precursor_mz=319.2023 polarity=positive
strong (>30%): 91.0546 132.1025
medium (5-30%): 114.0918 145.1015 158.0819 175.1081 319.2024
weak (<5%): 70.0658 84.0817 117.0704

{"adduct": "[M+H]+", "candidate_formulas": "C15H27FN2O4 (-1.5 ppm), C18H26N2O3 (+2.1 ppm), C13H27ClN6O (+4.8 ppm), C16H23FN6 (-5.7 ppm), C15H30N2O3S (-8.5 ppm); 17 CHNOPSFCl formulas within 10 ppm", "formula": "C18H26N2O3", "smiles": "C=CCCC(NC(=O)N1CC(C)OC(CO)C1)c1ccccc1", "instrument": "Bruker timsTOF Pro 2", "collision_energy": "stepped 20/40/60 eV", "ccs": "176.9"}
